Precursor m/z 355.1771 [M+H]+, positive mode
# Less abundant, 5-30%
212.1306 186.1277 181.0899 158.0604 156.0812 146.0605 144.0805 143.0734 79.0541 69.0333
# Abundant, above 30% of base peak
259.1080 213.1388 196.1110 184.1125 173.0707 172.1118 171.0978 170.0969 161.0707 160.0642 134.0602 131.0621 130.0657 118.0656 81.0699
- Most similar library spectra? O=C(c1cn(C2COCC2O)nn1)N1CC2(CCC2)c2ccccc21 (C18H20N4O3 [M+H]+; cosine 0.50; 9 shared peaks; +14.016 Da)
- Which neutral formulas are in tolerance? C12H28ClN6O2P (-0.5 ppm), C19H22N4O3 (+1.8 ppm), C13H24F2N4O5 (-4.7 ppm); 53 CHNOPSFCl formulas within 10 ppm
- Empirical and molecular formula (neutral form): C19H22N4O3
- For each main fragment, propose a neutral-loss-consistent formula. 184.1125 C13H14N+, 118.0656 C8H8N+, 81.0699 C6H9+
- Structure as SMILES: O=C(c1cn(C2COCC2O)nn1)N1CC2(CCCC2)c2ccccc21
- Instrument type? Bruker timsTOF Pro 2
- Which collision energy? 40 eV
- CCS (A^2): 185.1
